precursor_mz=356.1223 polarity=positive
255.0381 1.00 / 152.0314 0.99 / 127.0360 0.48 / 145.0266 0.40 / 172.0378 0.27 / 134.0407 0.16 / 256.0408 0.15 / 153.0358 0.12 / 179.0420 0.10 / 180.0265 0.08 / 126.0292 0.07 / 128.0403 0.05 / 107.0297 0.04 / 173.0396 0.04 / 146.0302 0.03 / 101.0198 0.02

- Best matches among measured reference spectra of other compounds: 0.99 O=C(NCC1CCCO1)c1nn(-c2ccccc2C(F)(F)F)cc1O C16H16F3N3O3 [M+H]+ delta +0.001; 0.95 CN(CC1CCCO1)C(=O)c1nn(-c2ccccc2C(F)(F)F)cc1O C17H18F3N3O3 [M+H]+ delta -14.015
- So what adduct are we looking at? [M+H]+
- Possible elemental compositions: C17H20F2NO3P (+0.4 ppm), C19H18FN3OS (-1.2 ppm), C13H17F4N3O4 (-1.4 ppm), C16H16F3N3O3 (+1.8 ppm), C13H20ClF6NO (+3.6 ppm); 87 CHNOPSFCl formulas within 10 ppm
- Candidate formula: C16H16F3N3O3
- Which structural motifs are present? amide, benzene ring, pyrazole, trifluoromethyl
- Identify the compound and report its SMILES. c1(C(F)(F)F)ccccc1-n1cc(O)c(C(=O)NCC2CCOC2)n1
- Which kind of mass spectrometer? Bruker timsTOF Pro 2
- Which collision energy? 60 eV
- Collision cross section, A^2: 176.4
